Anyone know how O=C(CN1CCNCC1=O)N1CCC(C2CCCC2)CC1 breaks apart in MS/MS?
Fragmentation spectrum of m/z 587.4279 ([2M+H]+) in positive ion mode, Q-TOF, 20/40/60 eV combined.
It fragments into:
mz,intensity
294.2181,100
141.0661,86
154.1593,38
85.0763,18
113.0712,17
Collision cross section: 265.4
